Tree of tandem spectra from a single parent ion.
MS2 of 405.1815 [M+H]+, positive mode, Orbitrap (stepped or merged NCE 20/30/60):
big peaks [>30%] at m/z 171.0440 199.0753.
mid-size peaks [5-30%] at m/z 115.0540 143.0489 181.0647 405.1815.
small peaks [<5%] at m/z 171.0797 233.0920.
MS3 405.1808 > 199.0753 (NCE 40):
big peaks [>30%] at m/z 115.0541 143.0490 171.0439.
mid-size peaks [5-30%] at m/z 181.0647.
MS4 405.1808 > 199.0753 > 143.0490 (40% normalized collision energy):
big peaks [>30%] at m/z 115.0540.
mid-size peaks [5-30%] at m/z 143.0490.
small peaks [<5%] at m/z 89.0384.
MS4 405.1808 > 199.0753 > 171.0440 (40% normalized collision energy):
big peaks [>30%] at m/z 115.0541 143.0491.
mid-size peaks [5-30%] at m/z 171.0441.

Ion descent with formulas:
C24H25N2O4+ -(C11H14N2O2)-> C13H11O2+ -(C3H4O)-> C10H7O+
C24H25N2O4+ -(C11H14N2O2)-> C13H11O2+ -(C2H4)-> C11H7O2+
{"formula": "C24H24N2O4", "smiles": "c1(OC)cc(NC(=O)c2c(OCC)ccc3ccccc23)ccc1N1CCCC1=O"}
